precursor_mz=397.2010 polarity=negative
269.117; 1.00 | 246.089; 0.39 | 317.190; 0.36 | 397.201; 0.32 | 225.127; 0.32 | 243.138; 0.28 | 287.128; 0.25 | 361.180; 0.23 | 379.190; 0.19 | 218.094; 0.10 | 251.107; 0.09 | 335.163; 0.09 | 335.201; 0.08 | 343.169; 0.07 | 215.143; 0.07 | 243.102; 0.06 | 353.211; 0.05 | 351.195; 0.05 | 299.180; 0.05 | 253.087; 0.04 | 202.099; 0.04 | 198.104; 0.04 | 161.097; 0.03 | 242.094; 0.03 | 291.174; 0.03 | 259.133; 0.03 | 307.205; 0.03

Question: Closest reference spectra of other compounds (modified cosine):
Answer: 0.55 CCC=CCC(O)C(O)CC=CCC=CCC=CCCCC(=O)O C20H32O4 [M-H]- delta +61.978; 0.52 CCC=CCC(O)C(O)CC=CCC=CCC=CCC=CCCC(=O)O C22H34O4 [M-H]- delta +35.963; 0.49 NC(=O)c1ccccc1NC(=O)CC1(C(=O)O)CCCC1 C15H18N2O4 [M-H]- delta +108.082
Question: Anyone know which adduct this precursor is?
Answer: [M-H]-
Question: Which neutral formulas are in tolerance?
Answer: C19H30F4O4 (+0.6 ppm), C18H39O3PS2 (+1.1 ppm), C24H30O5 (-2.6 ppm), C15H32FN4O5P (-2.9 ppm); 41 CHNOPSFCl formulas within 5 ppm
Question: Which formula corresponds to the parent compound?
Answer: C24H30O5
Question: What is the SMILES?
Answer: OC(C=CC1C(O)CC2Oc3c(CCCC(=O)O)cccc3C21)C(C)CC#CC
Question: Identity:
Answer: beraprost
Question: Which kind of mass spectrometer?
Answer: Orbitrap ID-X
Question: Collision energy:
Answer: NCE 30
